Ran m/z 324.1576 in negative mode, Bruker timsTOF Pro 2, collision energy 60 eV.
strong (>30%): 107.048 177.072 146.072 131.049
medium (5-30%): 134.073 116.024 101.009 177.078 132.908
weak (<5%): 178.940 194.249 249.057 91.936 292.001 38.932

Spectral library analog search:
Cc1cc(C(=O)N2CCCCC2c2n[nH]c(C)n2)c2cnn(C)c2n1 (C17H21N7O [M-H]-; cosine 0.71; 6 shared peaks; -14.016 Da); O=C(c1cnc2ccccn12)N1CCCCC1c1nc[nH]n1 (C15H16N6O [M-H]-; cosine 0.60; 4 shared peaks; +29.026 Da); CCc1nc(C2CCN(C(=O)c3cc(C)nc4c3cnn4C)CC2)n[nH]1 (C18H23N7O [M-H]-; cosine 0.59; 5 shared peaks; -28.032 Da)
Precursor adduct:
[M-H]-
Possible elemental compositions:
C8H20F5N7O (-0.2 ppm), C16H19N7O (-0.7 ppm), C21H21F2N (+2.1 ppm), C20H23NO3 (-9.0 ppm); 31 CHNOPSFCl formulas within 10 ppm
State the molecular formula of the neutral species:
C16H19N7O
Assigned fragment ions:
177.078 C8H9N4O-, 146.072 C8H8N3-, 134.073 C7H8N3-
Structure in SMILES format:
n1c[nH]nc1C1CCCCN1C(=O)c1cc(C)nc2c1cnn2C
